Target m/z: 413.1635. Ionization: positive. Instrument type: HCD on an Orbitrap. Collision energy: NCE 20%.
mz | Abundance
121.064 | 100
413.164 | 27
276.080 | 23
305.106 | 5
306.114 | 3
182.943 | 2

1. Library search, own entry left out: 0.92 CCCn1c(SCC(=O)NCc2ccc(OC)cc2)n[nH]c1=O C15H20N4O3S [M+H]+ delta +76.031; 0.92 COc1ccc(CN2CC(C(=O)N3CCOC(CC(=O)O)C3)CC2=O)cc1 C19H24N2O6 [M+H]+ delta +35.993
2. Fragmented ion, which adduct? [M+H]+
3. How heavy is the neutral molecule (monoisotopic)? 412.1569
4. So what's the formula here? C21H24N4O3S
5. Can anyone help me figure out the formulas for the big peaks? 305.106 C14H17N4O2S+, 276.080 C13H14N3O2S+, 121.064 C8H9O+
6. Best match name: N-(4-methoxybenzyl)-2-({4-methyl-5-[(2-methylphenoxy)methyl]-4H-1,2,4-triazol-3-yl}sulfanyl)acetamide
7. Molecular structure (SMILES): COc1ccc(CNC(=O)CSc2nnc(COc3ccccc3C)n2C)cc1
